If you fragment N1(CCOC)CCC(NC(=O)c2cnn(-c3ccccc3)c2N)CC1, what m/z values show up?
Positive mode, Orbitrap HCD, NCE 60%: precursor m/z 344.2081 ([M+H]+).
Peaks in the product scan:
55.0540 3
56.0493 3
58.0648 3
59.0489 4
69.0695 3
81.0695 4
86.0961 13
88.0754 4
97.0645 7
110.0963 3
119.0601 12
131.0602 15
134.0712 4
136.0504 17
142.1224 10
145.0758 10
158.0712 9
164.0454 13
169.0397 5
186.0662 100
